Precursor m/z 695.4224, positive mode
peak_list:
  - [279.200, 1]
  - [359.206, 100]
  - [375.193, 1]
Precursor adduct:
[2M+Na]+
So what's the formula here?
C17H28N4O3
Instrument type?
Bruker timsTOF Pro 2
Energy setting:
40 eV
Collision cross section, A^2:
246.7
